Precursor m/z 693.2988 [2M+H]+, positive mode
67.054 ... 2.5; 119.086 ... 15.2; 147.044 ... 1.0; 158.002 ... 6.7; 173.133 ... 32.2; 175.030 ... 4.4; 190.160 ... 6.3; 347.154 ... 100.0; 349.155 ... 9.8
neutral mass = 346.1463
formula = C17H22N4O2S
groups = amide; thioether; benzene ring
smiles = [nH]1c(SCC(=O)NCC2(c3ccc(C)c(C)c3)CCC2)n[nH]c1=O
instrument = Bruker timsTOF Pro 2
collision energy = stepped 20/40/60 eV
ccs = 266.5
